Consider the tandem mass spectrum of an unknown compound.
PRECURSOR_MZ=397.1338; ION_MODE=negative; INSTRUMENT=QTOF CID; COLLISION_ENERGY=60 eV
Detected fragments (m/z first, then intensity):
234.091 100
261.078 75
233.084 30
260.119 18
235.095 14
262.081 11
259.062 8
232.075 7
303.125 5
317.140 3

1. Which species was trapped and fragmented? [M-H]-
2. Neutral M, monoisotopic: 398.1413
3. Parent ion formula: C20H21N4O3S-
4. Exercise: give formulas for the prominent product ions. 303.125 C18H15N4O-, 261.078 C15H9N4O-, 259.062 C15H7N4O-, 233.084 C14H9N4-
5. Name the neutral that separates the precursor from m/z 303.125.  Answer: C2H6O2S
6. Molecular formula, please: C20H22N4O3S
7. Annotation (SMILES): O=S(C)(=O)c1ccc2ncnc(Nc3ccc(NC(=O)CC(C)C)cc3)c2c1
